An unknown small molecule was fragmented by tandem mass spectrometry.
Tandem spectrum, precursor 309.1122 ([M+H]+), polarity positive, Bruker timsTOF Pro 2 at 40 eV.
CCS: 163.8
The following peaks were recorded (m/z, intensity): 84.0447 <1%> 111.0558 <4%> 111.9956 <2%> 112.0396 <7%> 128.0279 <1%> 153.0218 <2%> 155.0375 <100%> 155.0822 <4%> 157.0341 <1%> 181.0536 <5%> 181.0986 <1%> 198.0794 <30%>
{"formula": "C14H17ClN4O2", "smiles": "O=C1NCCC1C(=O)N1CCN(c2ccc(Cl)cn2)CC1"}
